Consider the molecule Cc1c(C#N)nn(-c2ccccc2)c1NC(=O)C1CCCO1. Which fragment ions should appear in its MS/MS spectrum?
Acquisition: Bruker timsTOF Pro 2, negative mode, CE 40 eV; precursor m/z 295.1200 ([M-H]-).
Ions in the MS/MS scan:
295.1204 (int. 999)
223.0622 (int. 722)
197.0833 (int. 655)
221.0828 (int. 383)
131.0363 (int. 382)
170.0723 (int. 284)
155.0610 (int. 205)
147.0310 (int. 195)
247.0992 (int. 177)
121.0516 (int. 105)
173.0464 (int. 105)
195.0565 (int. 100)
